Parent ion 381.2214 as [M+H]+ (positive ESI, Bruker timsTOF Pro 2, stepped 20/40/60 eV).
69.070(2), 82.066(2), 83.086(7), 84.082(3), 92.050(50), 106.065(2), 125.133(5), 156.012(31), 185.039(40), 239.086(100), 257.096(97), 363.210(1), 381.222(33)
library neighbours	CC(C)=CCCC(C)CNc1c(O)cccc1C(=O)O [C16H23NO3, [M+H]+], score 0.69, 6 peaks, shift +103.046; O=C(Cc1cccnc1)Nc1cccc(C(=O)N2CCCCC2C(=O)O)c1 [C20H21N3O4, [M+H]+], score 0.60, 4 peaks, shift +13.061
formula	C20H32N2O3S
rdbe	6
groups	alcohol; aniline nitrogen; sulfonamide; benzene ring; piperidine
smiles	CC(C)C1CCCC(Nc2cccc(S(=O)(=O)N3CCC(O)CC3)c2)C1
